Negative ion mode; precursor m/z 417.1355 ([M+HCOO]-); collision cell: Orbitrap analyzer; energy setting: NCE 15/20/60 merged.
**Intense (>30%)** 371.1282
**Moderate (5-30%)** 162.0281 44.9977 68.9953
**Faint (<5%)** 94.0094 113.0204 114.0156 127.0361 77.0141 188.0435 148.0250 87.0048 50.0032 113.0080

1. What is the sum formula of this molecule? C17H17F5N4
2. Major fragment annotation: 371.1282 C17H16F5N4-; 162.0281 C5H3F3N3-; 68.9953 CF3-
3. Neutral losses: CH2O2 (formic acid from the adduct) to 371.1282
4. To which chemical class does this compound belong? Benzylpiperidines
5. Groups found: tertiary amine; benzene ring; piperidine; trifluoromethyl; aryl fluoride
6. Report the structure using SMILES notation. Fc1ccc(CN2CCC(Nc3ccc(C(F)(F)F)nn3)CC2)cc1F
